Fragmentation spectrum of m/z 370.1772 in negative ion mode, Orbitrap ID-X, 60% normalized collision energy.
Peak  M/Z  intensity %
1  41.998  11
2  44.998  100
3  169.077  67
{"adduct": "[M+HCOO]-", "formula": "C19H23N3O2", "diagnostic_ions": "41.998 = cyanate", "smiles": "Cc1nc(-c2ccccc2)ncc1C(=O)NC1CCC(CO)CC1"}
